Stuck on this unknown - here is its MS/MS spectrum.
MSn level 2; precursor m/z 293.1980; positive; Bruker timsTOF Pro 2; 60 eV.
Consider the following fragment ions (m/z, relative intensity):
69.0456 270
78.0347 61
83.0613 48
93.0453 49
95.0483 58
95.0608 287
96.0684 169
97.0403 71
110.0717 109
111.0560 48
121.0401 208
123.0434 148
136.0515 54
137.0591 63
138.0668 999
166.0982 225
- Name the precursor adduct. [M+H]+
- Monoisotopic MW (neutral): 292.1899
- Composition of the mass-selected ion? C15H25N4O2+
- Deduce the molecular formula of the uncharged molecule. C15H24N4O2
- Ring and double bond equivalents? 6
- Propose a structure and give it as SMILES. CCn1nc(C)c(NC(=O)N2CC=C(COC)CC2)c1C
